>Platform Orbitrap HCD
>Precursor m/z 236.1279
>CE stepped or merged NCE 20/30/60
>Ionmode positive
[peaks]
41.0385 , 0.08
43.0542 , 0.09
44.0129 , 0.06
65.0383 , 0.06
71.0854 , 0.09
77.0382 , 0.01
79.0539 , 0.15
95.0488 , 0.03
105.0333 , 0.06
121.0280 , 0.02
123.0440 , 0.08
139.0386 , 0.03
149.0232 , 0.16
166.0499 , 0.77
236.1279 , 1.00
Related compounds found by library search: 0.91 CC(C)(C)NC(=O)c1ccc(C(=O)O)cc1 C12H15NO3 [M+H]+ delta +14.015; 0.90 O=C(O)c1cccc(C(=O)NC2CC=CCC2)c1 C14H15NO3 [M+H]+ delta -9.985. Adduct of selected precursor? [M+H]+. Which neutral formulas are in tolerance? C11H19F2NS (0.0 ppm), C13H17NO3 (-0.9 ppm), C8H18ClN5O (+2.7 ppm), C6H17N7OS (-3.9 ppm); 5 CHNOPSFCl formulas within 5 ppm. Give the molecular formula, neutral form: C13H17NO3. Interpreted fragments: 166.0499 C8H8NO3+, 149.0232 C8H5O3+, 79.0539 C6H7+, 71.0854 C5H11+, 43.0542 C3H7+. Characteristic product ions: 105.0333 = benzoyl. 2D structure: CC(C)(C)CNC(=O)c1ccc(C(=O)O)cc1.
